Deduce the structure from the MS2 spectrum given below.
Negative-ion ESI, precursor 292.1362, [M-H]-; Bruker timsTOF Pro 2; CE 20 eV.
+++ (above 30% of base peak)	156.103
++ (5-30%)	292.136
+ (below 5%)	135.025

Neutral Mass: 293.1427
Precursor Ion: C16H19FNO3-
Fragments: 156.103 C8H14NO2-, 135.025 C8H4FO-
Formula: C16H20FNO3
Rdbe: 7
Groups: carboxylic acid; amide; benzene ring; piperidine; aryl fluoride
Smiles: O=C(O)CCC1CCN(C(=O)Cc2cccc(F)c2)CC1
